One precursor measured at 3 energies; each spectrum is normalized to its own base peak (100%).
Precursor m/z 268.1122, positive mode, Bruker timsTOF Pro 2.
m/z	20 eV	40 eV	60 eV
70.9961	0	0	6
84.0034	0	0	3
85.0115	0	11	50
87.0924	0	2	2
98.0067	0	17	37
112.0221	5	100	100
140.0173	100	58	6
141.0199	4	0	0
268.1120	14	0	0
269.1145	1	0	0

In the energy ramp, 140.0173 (C6H6NOS+) starts as the base peak and 112.0221 (C5H6NS+) ends as it.
ADDUCT	[M+H]+
FRAGMENTS	140.0173 C6H6NOS+, 112.0221 C5H6NS+, 98.0067 C4H4NS+
FORMULA	C12H17N3O2S
SMILES	CC(=O)N1CCN(C(=O)CCc2cscn2)CC1
